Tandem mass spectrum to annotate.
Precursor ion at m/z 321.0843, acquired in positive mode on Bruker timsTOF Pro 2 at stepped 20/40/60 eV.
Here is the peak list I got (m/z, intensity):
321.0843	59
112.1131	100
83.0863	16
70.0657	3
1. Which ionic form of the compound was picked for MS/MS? [M+H]+
2. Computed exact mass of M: 320.0762
3. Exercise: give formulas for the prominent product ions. 112.1131 C7H14N+, 83.0863 C6H11+, 70.0657 C4H8N+
4. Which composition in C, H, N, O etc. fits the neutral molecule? C13H18ClFN2O2S
5. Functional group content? secondary amine; sulfonamide; benzene ring; piperidine; aryl fluoride; aryl chloride
6. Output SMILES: CC1(C)CNCCC1NS(=O)(=O)c1cc(F)cc(Cl)c1
